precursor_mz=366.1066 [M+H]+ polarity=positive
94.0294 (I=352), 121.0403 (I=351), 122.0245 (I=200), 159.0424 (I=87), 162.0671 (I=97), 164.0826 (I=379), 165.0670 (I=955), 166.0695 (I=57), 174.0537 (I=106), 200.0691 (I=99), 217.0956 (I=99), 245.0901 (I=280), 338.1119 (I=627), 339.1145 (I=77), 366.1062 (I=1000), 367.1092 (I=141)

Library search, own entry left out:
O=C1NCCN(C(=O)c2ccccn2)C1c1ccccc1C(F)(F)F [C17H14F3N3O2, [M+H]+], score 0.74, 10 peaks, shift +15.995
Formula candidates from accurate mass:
C12H20FN5O3S2 (+0.4 ppm), C17H14F3N3O3 (+1.6 ppm), C19H15N3O5 (-5.1 ppm); 115 CHNOPSFCl formulas within 10 ppm
Q: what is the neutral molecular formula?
C17H14F3N3O3
Assigned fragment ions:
338.1119 C16H15F3N3O2+; 245.0901 C11H12F3N2O+; 217.0956 C10H12F3N2+; 200.0691 C10H9F3N+; 174.0537 C8H7F3N+; 159.0424 C8H6F3+
Tentative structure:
O=C1NCCN(C(=O)c2ncccc2O)C1c1ccc(C(F)(F)F)cc1
Which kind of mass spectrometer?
Bruker timsTOF Pro 2
CE:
20/40/60 eV combined
Collision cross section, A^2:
179.0
